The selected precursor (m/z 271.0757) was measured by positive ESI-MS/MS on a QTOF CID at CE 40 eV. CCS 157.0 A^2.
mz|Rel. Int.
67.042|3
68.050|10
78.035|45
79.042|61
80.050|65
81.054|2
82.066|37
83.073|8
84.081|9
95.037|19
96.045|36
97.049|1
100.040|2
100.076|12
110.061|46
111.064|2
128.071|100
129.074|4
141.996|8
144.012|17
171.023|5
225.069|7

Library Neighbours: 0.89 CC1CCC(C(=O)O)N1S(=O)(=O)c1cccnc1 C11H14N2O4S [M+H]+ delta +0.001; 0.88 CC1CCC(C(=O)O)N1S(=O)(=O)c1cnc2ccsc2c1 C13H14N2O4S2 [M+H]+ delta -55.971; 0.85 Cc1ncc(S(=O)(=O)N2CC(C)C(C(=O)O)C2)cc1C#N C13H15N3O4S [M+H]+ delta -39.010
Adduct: [M+H]+
Formula: C11H14N2O4S
Precursor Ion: C11H15N2O4S+
Smiles: O=C(O)C1CCCN(S(=O)(=O)c2cccnc2)C1
Name: 1-(pyridine-3-sulfonyl)piperidine-3-carboxylic acid
